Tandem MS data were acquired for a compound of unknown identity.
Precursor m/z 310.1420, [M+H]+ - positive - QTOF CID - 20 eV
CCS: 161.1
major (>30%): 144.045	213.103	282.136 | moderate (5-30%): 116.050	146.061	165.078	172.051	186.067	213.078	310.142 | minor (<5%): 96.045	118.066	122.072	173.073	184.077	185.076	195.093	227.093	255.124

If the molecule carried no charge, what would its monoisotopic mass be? 309.1338. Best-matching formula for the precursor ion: C15H16N7O+. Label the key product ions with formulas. 213.078 C11H9N4O+; 172.051 C9H6N3O+; 165.078 C7H9N4O+; 144.045 C9H6NO+; 116.050 C8H6N+. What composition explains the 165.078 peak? C7H9N4O+. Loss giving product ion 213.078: C4H7N3. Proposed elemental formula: C15H15N7O. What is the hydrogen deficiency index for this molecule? 12. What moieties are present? amide, benzene ring, pyrrolidine. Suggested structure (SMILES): O=C(c1ccccc1-n1ccnn1)N1CCC(n2cncn2)C1.
